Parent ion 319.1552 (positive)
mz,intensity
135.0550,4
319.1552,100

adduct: [M+H]+
formula: C19H18N4O
name: 3-{[4-(1,3-benzoxazol-2-yl)piperazin-1-yl]methyl}benzonitrile
smiles: N#Cc1cccc(CN2CCN(c3nc4ccccc4o3)CC2)c1
instrument: Orbitrap ID-X
collision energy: NCE 20
